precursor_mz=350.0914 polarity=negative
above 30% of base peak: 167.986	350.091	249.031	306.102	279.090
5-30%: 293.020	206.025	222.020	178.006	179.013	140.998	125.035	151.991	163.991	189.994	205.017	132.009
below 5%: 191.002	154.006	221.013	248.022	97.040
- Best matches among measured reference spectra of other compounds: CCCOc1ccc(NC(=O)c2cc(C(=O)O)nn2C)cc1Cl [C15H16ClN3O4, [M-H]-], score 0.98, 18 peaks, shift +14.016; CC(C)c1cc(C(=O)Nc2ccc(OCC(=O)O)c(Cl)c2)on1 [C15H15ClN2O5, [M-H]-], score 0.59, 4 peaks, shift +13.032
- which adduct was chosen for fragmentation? [M-H]-
- Possible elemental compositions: C16H18ClN3O4 (+0.3 ppm), C16H24Cl2FNS (-1.1 ppm), C14H14FN5O5 (+2.2 ppm), C12H22N3O5PS (-8.8 ppm); 97 CHNOPSFCl formulas within 10 ppm
- What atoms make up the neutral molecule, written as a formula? C16H18ClN3O4
- Major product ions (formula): 306.102 C15H17ClN3O2-; 293.020 C12H8ClN3O4-; 167.986 C7H3ClNO2-; 151.991 C7H3ClNO-; 125.035 C5H5N2O2-
- Predicted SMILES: CC(C)COc1ccc(NC(=O)c2cc(C(=O)O)nn2C)cc1Cl
- Annotated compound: 5-{[3-chloro-4-(2-methylpropoxy)phenyl]carbamoyl}-1-methyl-1H-pyrazole-3-carboxylic acid
- MS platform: Bruker timsTOF Pro 2
- Collision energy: stepped 20/40/60 eV
- CCS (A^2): 199.3
